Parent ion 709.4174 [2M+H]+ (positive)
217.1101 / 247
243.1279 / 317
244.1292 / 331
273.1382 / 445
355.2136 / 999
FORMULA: C20H26N4O2
FRAGMENTS: 355.2136 C20H27N4O2+; 217.1101 C11H13N4O+
GROUPS: amide; aniline nitrogen; benzene ring; pyrazole
SMILES: C1CCCC12CC(NC(=O)c1cccc(Nc3cnn(C)c3)c1)CCO2
INSTRUMENT: Bruker timsTOF Pro 2
COLLISION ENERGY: 40 eV
CCS: 272.8
